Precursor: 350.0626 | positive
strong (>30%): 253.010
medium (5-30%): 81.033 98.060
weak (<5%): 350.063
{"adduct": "[M+H]+", "formula": "C15H15N3O3S2", "precursor_ion": "C15H16N3O3S2+", "groups": "amide; thioether; furan; thiophene; pyrimidine", "smiles": "Cc1sc2nc(SCC(=O)NCc3ccco3)[nH]c(=O)c2c1C", "name": "2-[(5,6-dimethyl-4-oxo-3,4-dihydrothieno[2,3-d]pyrimidin-2-yl)sulfanyl]-N-(2-furylmethyl)acetamide", "instrument": "Orbitrap ID-X", "collision_energy": "NCE 15%"}
